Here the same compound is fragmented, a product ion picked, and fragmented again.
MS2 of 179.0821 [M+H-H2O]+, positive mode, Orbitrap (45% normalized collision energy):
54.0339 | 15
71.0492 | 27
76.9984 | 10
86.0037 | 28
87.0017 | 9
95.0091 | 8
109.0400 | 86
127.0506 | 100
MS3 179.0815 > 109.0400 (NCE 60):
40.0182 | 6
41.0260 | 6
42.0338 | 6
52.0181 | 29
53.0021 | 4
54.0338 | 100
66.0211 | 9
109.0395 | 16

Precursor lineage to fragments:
C9H11N2O2+ -(C4H6O)-> C5H5N2O+
{"formula": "C9H12N2O3", "smiles": "Cn1nc(C(=O)O)cc1C1CCCO1"}
